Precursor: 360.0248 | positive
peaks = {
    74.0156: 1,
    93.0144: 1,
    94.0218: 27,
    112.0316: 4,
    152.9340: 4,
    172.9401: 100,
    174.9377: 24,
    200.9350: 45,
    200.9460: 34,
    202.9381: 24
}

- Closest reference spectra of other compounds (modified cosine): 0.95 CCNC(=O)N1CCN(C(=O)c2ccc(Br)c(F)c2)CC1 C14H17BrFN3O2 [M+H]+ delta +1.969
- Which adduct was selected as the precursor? [M+H]+
- Based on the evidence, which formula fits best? C14H15BrFNO4
- Which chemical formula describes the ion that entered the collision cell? C14H16BrFNO4+
- Label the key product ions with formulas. 200.9350 C7H3BrFO+; 172.9401 C6H3BrF+; 152.9340 C6H2Br+; 94.0218 C6H3F+
- Neutral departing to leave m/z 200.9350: C7H13NO3
- Functional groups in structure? carboxylic acid, amide, benzene ring, aryl fluoride, aryl bromide
- What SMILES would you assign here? O=C(O)CN(C(=O)c1cc(F)ccc1Br)C1CCOCC1
- Which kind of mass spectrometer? Bruker timsTOF Pro 2
- Collision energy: 60 eV
- CCS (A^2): 164.9
